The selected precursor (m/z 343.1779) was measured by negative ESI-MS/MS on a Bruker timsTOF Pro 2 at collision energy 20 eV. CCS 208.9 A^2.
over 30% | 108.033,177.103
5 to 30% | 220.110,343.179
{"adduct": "[M-H]-", "neutral_mass": "344.1848", "candidate_formulas": "C9H26FN8O3P (+0.7 ppm), C18H24N4O3 (+1.0 ppm), C15H30F2O4S (+5.5 ppm), C14H20N10O (+8.8 ppm), C13H22F2N8O (-9.6 ppm); 43 CHNOPSFCl formulas within 10 ppm", "formula": "C18H24N4O3", "fragments": "220.110 C11H14N3O2-, 177.103 C10H13N2O-, 108.033 C5H4N2O-", "smiles": "O=C(Nc1ccc(OC2CCCC2)nc1)NC1CC(=O)N(C2CC2)C1", "name": "1-[6-(cyclopentyloxy)pyridin-3-yl]-3-(1-cyclopropyl-5-oxopyrrolidin-3-yl)urea"}
